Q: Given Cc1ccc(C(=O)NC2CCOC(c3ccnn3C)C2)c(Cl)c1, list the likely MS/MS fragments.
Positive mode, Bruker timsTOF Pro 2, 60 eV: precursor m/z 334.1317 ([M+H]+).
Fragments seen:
    [83.049,22]
    [83.060,12]
    [89.038,22]
    [94.065,10]
    [95.061,17]
    [99.000,8]
    [106.065,7]
    [109.076,11]
    [121.076,17]
    [125.016,83]
    [131.061,8]
    [132.068,9]
    [135.093,10]
    [153.011,100]
